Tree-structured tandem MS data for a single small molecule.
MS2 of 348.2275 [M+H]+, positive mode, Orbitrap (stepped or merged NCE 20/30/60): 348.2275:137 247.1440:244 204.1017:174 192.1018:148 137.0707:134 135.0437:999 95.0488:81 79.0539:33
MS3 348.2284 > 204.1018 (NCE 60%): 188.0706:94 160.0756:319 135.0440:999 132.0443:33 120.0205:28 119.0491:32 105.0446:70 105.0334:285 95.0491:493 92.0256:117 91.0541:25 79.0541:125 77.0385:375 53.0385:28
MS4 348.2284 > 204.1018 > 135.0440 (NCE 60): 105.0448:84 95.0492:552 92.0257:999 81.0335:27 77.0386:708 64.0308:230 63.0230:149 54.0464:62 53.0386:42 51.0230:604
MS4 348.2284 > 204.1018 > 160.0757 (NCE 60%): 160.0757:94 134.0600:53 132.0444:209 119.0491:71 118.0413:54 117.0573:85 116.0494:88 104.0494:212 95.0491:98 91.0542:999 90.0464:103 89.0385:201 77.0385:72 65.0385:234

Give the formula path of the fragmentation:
C19H30N3O3+ -(C7H16N2O)-> C12H14NO2+ -(C4H7N)-> C8H7O2+
C19H30N3O3+ -(C7H16N2O)-> C12H14NO2+ -(C2H4O)-> C10H10NO+
What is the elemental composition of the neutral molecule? C19H29N3O3. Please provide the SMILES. CCN(CC)C(=O)CN1CCCN(C(=O)c2ccccc2OC)CC1.
